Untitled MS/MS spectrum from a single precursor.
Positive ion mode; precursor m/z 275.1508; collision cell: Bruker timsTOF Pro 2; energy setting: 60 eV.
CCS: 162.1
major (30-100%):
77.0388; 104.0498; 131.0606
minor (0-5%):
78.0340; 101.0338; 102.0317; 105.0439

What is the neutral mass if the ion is [M+H]+? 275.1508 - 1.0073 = 274.1435 Da.
Considering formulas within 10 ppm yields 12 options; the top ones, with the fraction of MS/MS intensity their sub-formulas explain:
C14H18N4O2 +2.0 ppm, 100%
C11H19FN4O3 -2.2 ppm, 26%
C12H23N2O3P -4.0 ppm, 26%
Most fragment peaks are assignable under C14H18N4O2, so it is kept (+2.0 ppm, RDBE 8).
Here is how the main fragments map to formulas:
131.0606 C8H7N2+, loss of C6H12N2O2
104.0498 C7H6N+, loss of C7H13N3O2
101.0338 C3H5N2O2+, loss of C11H14N2
77.0388 C6H5+, loss of C8H14N4O2; phenyl
Assign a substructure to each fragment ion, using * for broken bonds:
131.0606 *CNc1ccccc1C#N
104.0498 *c1ccccc1C#N
77.0388 *c1ccccc1*
So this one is 1-{2-[(2-cyanophenyl)amino]acetyl}-3-(2-methylpropyl)urea, C14H18N4O2, with SMILES CC(C)CNC(=O)NC(=O)CNc1ccccc1C#N.
